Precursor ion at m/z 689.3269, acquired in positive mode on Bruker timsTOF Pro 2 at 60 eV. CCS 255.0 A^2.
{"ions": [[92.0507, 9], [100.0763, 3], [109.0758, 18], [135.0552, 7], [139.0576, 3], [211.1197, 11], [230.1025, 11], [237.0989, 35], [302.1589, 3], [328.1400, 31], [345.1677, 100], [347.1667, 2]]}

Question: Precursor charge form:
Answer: [2M+H]+
Question: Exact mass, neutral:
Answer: 344.1597
Question: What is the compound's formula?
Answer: C16H20N6O3
Question: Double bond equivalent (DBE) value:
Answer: 10
Question: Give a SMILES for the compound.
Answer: O=C(NCc1cccnc1)Nc1cnn(CC(=O)N2CCOCC2)c1
